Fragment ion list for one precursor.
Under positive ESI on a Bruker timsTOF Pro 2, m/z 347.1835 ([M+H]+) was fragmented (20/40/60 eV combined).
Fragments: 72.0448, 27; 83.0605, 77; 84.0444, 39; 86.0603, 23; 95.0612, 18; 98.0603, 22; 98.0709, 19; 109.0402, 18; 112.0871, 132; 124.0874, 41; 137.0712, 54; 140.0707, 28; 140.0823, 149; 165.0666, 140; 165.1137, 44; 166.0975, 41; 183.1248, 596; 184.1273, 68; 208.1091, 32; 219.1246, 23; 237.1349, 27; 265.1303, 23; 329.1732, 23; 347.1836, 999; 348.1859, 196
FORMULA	C16H22N6O3
NAME	3-(3-cyclopropyl-1,2,4-oxadiazol-5-yl)-1-[2-(3-ethyl-1H-1,2,4-triazol-5-yl)morpholin-4-yl]propan-1-one
SMILES	CCc1n[nH]c(C2CN(C(=O)CCc3nc(C4CC4)no3)CCO2)n1
